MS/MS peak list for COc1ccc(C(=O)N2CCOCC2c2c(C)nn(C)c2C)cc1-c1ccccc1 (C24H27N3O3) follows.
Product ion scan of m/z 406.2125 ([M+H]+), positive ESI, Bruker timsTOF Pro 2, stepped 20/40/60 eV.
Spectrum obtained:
 Product m/z          int   assignment
======================================
     153.070           58       C12H9+
     153.103           70    C8H13N2O+
     155.086           38      C12H11+
     168.058          230
     183.081           61     C13H11O+
     211.076         1000    C14H11O2+
     254.118          116   C16H16NO2+
     406.213          468  C24H28N3O3+
